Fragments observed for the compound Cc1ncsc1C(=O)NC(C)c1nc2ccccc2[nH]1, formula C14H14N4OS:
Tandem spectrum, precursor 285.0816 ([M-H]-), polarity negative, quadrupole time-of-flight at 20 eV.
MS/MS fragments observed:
98.007 3
141.013 10
143.062 95
158.073 4
161.072 3
186.067 59
285.082 100
Collision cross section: 167.6
